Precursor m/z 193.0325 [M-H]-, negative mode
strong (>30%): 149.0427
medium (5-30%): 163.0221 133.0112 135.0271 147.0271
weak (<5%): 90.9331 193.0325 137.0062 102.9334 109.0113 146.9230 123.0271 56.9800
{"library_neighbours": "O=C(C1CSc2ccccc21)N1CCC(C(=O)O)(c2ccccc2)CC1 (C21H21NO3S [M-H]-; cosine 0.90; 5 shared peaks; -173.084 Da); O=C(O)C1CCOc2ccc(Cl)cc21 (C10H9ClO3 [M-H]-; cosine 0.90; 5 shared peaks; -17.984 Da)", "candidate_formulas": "C10H10O2S (-1.9 ppm), C5H11ClN4S (+2.5 ppm), C7H8F2O4 (+3.7 ppm); 4 CHNOPSFCl formulas within 5 ppm", "formula": "C10H10O2S", "fragments": "163.0221 C9H7OS-, 149.0427 C9H9S-, 147.0271 C9H7S-, 135.0271 C8H7S-, 133.0112 C8H5S-", "name": "Thiochroman-4-carboxylic Acid", "smiles": "O=C(O)C1CCSc2ccccc21", "instrument": "Orbitrap ID-X", "collision_energy": "stepped or merged NCE 15/20/60"}
